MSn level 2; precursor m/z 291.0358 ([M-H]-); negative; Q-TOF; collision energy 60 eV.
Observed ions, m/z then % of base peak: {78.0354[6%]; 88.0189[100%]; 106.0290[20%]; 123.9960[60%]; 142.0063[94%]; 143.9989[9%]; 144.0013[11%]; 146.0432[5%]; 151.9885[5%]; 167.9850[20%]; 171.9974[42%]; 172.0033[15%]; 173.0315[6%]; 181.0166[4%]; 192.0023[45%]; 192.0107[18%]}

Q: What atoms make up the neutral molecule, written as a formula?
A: C11H11ClF2N2O3
Q: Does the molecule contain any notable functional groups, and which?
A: amide; benzene ring; aryl chloride
Q: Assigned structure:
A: CC(=O)NCC(=O)Nc1ccc(Cl)c(OC(F)F)c1
Q: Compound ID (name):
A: N-[4-chloro-3-(difluoromethoxy)phenyl]-2-acetamidoacetamide
